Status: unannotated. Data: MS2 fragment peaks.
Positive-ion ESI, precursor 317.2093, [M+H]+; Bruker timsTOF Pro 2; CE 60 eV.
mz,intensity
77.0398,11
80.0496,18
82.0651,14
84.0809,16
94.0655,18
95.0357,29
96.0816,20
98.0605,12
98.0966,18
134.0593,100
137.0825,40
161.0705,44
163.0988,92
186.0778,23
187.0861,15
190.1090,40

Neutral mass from [M+H]+: 317.2093 - 1.0073 = 316.2020 Da.
Exam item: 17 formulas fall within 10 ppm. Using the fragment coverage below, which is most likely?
C13H25FN6O2 -0.9 ppm, 56%
C14H29N4O2P -2.5 ppm, 69%
C16H24N6O +2.7 ppm, 100%
C15H28N2O5 +7.0 ppm, 49%
C13H28N6OS -7.9 ppm, 38%
Most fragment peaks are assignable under C16H24N6O, so it is kept (+2.7 ppm, RDBE 8).
With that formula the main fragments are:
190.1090 C9H12N5+, loss of C7H13NO
186.0778 C9H8N5+, loss of C7H17NO
163.0988 C8H11N4+, loss of C8H14N2O
98.0966 C6H12N+, loss of C10H13N5O
96.0816 C6H10N+, loss of C10H15N5O
94.0655 C6H8N+, loss of C10H17N5O
84.0809 C5H10N+, loss of C11H15N5O
82.0651 C5H8N+, loss of C11H17N5O
80.0496 C5H6N+, loss of C11H19N5O
Product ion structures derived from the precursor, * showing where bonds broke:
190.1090 *CNc1cc(CCC)nc2ncnn12
163.0988 *c1cc(CCC)nc2ncnn12
98.0966 *CCN(C*)C1CC1
96.0816 *CCN(C*)C1CC1
Output: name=N-[(4-cyclopropylmorpholin-2-yl)methyl]-5-propyl-[1,2,4]triazolo[1,5-a]pyrimidin-7-amine; formula=C16H24N6O; smiles=CCCc1cc(NCC2CN(C3CC3)CCO2)n2ncnc2n1
